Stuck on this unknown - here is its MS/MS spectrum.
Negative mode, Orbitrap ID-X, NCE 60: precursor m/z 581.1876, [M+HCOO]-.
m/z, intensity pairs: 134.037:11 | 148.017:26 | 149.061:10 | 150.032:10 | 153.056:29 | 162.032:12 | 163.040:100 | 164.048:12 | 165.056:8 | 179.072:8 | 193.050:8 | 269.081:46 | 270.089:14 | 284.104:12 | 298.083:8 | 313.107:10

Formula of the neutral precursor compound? C26H32O12. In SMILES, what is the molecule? COc1cc(C2OCC3C(c4ccc(OC5OC(CO)C(O)C(O)C5O)c(OC)c4)OCC23O)ccc1O. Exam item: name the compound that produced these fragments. 8-Hydroxypinoresinol 4'-glucoside.
